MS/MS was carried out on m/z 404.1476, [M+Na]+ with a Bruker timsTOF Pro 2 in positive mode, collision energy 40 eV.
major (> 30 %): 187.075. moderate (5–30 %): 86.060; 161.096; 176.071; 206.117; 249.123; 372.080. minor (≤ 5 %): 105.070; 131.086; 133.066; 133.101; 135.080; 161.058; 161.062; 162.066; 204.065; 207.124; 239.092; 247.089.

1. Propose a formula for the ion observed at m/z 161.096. C11H13O+
2. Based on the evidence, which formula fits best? C22H23NO5
3. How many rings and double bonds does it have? 12
4. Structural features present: carboxylic acid, amide, benzene ring, furan
5. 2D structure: Cc1ccc(C)c2c(C)c(C(=O)NCCc3ccc(OCC(=O)O)cc3)oc12
6. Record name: 2-(4-{2-[(3,4,7-trimethyl-1-benzofuran-2-yl)formamido]ethyl}phenoxy)acetic acid
